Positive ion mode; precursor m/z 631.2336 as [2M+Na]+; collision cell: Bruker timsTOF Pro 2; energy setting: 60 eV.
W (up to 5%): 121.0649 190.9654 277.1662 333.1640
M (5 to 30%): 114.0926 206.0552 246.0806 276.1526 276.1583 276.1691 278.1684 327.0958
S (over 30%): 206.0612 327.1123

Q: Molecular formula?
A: C16H17FN2O3
Q: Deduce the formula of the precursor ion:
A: C32H34F2N4NaO6+
Q: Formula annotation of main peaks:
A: 121.0649 C8H9O+
Q: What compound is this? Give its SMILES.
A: COC(=O)C(NC(=O)c1[nH]c(C)cc1C)c1ccccc1F
